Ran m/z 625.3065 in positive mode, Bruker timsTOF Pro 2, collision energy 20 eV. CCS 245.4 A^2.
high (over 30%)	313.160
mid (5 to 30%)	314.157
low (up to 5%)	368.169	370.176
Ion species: [2M+H]+. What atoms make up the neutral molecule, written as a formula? C15H24N2O3S.
